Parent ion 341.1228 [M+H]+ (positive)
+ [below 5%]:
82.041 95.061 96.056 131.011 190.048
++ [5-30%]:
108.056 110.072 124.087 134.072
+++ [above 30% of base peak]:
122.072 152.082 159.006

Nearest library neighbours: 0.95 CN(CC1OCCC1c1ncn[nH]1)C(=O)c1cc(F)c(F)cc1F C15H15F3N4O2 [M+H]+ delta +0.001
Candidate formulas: C19H23Cl2F (-1.6 ppm), C10H21N4O7P (+2.2 ppm), C15H15F3N4O2 (+2.4 ppm); 76 CHNOPSFCl formulas within 10 ppm
Determine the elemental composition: C15H15F3N4O2
Loss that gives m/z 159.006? C8H14N4O
What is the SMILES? CN(CC1OCCC1c1ncn[nH]1)C(=O)c1ccc(F)c(F)c1F
Instrument: Bruker timsTOF Pro 2
Collision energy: 40 eV
CCS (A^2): 173.8
